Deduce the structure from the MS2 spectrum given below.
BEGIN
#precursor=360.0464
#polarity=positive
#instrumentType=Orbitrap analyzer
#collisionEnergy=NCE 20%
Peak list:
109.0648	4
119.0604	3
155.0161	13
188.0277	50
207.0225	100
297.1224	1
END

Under [M+H]+, neutral M equals 360.0464 - 1.0073 = 359.0391 Da.
Mass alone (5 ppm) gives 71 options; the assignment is C16H13N3O3S2, error -2.0 ppm, RDBE 12.
Working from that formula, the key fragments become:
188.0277 C9H6N3S+, loss of C7H8O3S
155.0161 C7H7O2S+, loss of C9H7N3OS
Product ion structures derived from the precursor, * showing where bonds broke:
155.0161 *S(=O)(=O)c1ccc(C)cc1
Conclusion: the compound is Cc1ccc(S(=O)(=O)NC(=O)c2csc(-c3ccccn3)n2)cc1, formula C16H13N3O3S2.
